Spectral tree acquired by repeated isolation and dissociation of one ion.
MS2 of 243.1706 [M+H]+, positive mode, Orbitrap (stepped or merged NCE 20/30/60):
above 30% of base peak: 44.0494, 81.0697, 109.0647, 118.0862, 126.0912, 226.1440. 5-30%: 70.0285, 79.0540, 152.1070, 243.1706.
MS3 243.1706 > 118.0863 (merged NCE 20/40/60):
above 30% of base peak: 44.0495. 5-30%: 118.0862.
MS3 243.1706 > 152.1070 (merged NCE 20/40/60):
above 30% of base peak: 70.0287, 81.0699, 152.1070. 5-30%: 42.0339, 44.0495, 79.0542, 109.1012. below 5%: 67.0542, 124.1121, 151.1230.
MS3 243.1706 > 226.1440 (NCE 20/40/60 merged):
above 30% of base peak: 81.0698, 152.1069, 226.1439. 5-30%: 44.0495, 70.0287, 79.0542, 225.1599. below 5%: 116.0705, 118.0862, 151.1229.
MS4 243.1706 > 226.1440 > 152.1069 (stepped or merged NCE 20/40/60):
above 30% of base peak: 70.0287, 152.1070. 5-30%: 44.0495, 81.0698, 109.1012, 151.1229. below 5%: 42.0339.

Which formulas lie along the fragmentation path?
C12H23N2O3+ -(C7H11NO)-> C5H12NO2+
C12H23N2O3+ -(C3H9NO2)-> C9H14NO+
C12H23N2O3+ -(H3N)-> C12H20NO3+ -(C3H6O2)-> C9H14NO+
1. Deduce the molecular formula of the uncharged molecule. C12H22N2O3
2. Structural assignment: CCOC(=O)C(C)NC(=O)C1CCCC1CN
